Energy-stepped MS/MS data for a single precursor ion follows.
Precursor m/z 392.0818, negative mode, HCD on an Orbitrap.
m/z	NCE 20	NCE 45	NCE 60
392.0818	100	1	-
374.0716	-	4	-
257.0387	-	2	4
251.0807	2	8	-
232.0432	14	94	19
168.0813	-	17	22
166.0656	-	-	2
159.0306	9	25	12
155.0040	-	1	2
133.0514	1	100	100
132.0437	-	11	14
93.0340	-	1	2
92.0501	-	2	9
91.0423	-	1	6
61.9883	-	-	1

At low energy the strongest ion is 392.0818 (C19H14N5O3S-), but at high energy 133.0514 (C6H5N4-) outgrows it.
ADDUCT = [M-H]-
FRAGMENTS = 232.0432 C12H10NO2S-, 159.0306 C7H3N4O-, 133.0514 C6H5N4-, 132.0437 C6H4N4-
FORMULA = C19H15N5O3S
SMILES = O=C(Nc1nc2ccncc2[nH]1)c1ccc(NS(=O)(=O)c2ccccc2)cc1
